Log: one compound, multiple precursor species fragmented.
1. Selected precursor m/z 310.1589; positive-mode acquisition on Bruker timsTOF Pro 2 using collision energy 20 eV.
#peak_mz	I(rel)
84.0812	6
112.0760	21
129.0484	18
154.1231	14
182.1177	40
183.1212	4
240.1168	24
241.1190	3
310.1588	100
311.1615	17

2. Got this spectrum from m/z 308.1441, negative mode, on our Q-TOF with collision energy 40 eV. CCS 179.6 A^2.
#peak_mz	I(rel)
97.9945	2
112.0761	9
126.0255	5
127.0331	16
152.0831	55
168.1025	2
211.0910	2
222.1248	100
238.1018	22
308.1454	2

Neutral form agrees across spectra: 309.1516 from 310.1589 as [M+H]+; 309.1514 from 308.1441 as [M-H]-.
- Formula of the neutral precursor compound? C15H23N3O2S
- Which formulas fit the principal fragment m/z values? from the [M-H]- precursor, 238.1018 C11H16N3OS-, 127.0331 C5H7N2S-, 126.0255 C5H6N2S-, 112.0761 C6H10NO-
- Enter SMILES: CCCC(=O)N1CCCC(C(=O)Nc2ncc(CC)s2)C1
